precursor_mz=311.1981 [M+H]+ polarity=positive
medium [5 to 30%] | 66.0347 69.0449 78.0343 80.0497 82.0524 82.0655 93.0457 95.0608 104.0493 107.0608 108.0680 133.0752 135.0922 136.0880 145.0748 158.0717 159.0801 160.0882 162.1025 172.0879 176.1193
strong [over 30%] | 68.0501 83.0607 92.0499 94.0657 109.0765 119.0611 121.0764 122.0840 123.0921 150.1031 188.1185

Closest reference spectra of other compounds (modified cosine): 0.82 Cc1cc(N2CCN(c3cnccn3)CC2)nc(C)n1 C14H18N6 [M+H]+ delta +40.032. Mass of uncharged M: 310.1906. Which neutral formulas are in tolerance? C17H22N6 (+0.7 ppm), C15H31ClO4 (-0.8 ppm), C14H23FN6O (-2.9 ppm), C16H32ClFS (+3.5 ppm); 21 CHNOPSFCl formulas within 10 ppm. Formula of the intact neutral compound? C17H22N6. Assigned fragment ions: 188.1185 C11H14N3+, 150.1031 C8H12N3+, 121.0764 C7H9N2+, 119.0611 C7H7N2+, 109.0765 C6H9N2+, 92.0499 C6H6N+, 83.0607 C4H7N2+, 68.0501 C4H6N+. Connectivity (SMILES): Cc1cc(N2CCN(c3ccnc(C4CC4)n3)CC2)nc(C)n1. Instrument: Bruker timsTOF Pro 2. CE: 60 eV. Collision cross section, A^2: 180.4.
